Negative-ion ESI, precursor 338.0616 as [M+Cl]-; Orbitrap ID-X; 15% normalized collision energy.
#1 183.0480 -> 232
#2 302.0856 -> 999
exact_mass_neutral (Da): 303.0929. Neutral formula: C16H17NO3S.
